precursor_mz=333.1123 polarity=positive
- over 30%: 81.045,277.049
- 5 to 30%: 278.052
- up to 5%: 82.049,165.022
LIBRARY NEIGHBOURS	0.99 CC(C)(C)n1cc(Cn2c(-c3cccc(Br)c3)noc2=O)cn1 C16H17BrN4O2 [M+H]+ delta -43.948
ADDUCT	[M+H]+
NEUTRAL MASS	332.1040
FORMULA	C16H17ClN4O2
PRECURSOR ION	C16H18ClN4O2+
FRAGMENTS	277.049 C12H10ClN4O2+; 81.045 C4H5N2+
SMILES	CC(C)(C)n1cc(Cn2c(-c3ccccc3Cl)noc2=O)cn1
INSTRUMENT	Bruker timsTOF Pro 2
COLLISION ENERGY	stepped 20/40/60 eV
